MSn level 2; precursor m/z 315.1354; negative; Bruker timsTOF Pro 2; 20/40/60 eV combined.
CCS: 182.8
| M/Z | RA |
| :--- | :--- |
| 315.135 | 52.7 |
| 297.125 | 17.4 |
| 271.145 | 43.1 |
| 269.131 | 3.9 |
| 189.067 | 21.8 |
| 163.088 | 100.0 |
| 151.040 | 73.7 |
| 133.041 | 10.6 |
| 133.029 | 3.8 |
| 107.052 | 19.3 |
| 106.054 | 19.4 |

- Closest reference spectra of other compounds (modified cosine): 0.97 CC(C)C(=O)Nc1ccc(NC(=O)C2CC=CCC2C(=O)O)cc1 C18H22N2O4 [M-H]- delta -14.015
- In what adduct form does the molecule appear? [M-H]-
- Neutral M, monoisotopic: 316.1423
- Which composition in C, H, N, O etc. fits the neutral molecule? C17H20N2O4
- Which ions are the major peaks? 297.125 C17H17N2O3-, 271.145 C16H19N2O2-, 189.067 C10H9N2O2-, 163.088 C9H11N2O-, 151.040 C8H7O3-, 133.041 C7H5N2O-, 107.052 C7H7O-, 106.054 C6H6N2-
- Structure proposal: CCC(=O)Nc1ccc(NC(=O)C2CC=CCC2C(=O)O)cc1
